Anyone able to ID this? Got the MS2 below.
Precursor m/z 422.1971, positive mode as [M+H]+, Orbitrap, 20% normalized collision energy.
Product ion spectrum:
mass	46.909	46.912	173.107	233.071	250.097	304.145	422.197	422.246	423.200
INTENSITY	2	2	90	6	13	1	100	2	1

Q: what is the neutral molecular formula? C26H23N5O. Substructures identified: amide, benzene ring, pyridine, imidazole. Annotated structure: CC(C)C(NC(=O)c1cc(-c2cccnc2)nc2ccccc12)c1nc2ccccc2[nH]1.
